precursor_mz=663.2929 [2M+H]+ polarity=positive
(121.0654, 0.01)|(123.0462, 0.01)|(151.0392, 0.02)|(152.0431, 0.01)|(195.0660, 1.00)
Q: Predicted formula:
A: C18H21NO5
Q: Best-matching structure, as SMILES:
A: COc1ccc(C(=O)N2CCCC2c2ccco2)cc1OCCO
Q: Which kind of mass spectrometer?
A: Bruker timsTOF Pro 2
Q: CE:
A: 60 eV
Q: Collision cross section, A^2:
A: 242.9
